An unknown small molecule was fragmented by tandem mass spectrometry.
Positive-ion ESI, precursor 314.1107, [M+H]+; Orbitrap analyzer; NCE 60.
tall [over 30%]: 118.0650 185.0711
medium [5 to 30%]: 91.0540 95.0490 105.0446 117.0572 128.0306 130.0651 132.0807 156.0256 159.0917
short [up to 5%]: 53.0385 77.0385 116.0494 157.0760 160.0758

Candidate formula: C17H13F2N3O. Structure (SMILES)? c1c(F)cc(F)cc1NC(=O)c1cnn(-c2ccccc2)c1C. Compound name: N-(3,5-difluorophenyl)-5-methyl-1-phenyl-1H-pyrazole-4-carboxamide.
